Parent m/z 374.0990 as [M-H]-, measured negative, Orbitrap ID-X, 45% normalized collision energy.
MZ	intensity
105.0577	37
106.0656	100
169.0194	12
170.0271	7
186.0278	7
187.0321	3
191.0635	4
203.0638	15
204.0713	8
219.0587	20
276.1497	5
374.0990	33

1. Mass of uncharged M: 375.1075
2. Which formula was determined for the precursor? C18H20N3O2S2-
3. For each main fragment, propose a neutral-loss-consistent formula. 204.0713 C11H12N2S-; 203.0638 C11H11N2S-; 169.0194 C7H7NO2S-; 106.0656 C7H8N-; 105.0577 C7H7N-
4. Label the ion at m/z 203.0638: C11H11N2S-
5. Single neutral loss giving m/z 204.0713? C7H8NO2S
6. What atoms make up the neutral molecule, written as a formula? C18H21N3O2S2
7. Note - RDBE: 10
8. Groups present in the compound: aniline nitrogen; sulfonamide; benzene ring; thiophene; pyrazole
9. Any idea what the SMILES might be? Cc1cccc(NS(=O)(=O)c2c(C)sc(C)c2-c2n[nH]c(C)c2C)c1
10. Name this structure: 4-(3,4-DIMETHYL-1H-PYRAZOL-5-YL)-2,5-DIMETHYL-N-(3-METHYLPHENYL)THIOPHENE-3-SULFONAMIDE
